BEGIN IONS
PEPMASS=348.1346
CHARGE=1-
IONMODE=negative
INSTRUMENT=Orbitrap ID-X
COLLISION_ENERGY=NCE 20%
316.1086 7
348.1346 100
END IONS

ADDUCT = [M-H]-
FORMULA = C20H19N3O3
FRAGMENTS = 316.1086 C19H14N3O2-
NEUTRAL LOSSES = CH4O (methanol) to 316.1086
SMILES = Oc1cccc(-c2ncc(NC(=O)CCc3ccccc3OC)cn2)c1
